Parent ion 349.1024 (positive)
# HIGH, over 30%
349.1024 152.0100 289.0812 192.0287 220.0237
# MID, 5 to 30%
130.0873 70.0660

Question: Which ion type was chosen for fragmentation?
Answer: [M+H]+
Question: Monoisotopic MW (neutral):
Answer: 348.0944
Question: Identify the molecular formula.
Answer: C17H17FN2O3S
Question: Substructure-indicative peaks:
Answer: 70.0660 = pyrrolinium (proline/pyrrolidine immonium)
Question: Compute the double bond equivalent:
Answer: 10
Question: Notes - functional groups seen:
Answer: ester; amide; methoxy; benzene ring; pyrrolidine; thiazole; aryl fluoride
Question: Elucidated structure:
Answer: COC(=O)C1CCCN1C(=O)Cc1nc(-c2ccc(F)cc2)cs1
Question: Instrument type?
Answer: Bruker timsTOF Pro 2
Question: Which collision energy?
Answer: 20/40/60 eV combined
Question: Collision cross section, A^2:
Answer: 180.6
